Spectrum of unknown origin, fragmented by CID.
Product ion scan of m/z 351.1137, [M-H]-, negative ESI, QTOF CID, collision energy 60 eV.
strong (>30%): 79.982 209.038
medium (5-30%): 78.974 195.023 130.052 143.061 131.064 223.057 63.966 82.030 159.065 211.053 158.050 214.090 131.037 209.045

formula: C15H20N4O4S
smiles: COC(C)c1noc(CN2CCCc3ccc(S(N)(=O)=O)cc32)n1
name: 1-{[3-(1-methoxyethyl)-1,2,4-oxadiazol-5-yl]methyl}-1,2,3,4-tetrahydroquinoline-7-sulfonamide
